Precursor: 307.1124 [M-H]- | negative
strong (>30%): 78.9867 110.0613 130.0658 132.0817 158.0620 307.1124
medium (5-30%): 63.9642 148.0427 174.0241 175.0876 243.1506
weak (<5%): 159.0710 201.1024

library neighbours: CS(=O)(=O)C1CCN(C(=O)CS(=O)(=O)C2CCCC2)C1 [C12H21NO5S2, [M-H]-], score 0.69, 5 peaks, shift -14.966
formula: C15H20N2O3S
fragments: 175.0876 C10H11N2O-; 158.0620 C10H8NO-; 148.0427 C5H10NO2S-; 132.0817 C9H10N-; 130.0658 C9H8N-; 110.0613 C6H8NO-; 78.9867 CH3O2S-; 63.9642 O2S-
smiles: c1ccc(C2CC2NC(=O)NC2CS(=O)(=O)CC2C)cc1
instrument: Bruker timsTOF Pro 2
collision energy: 20/40/60 eV combined
ccs: 174.0
